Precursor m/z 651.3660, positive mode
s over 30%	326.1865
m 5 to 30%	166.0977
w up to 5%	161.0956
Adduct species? [2M+H]+
Uncharged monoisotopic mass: 325.1790
Candidate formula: C19H23N3O2
State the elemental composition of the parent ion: C38H47N6O4+
SMILES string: COc1ccc(C(NC(=O)c2ccnc(N(C)C)c2)C2CC2)cc1
Instrument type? Bruker timsTOF Pro 2
Collision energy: 20/40/60 eV combined
CCS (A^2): 268.1
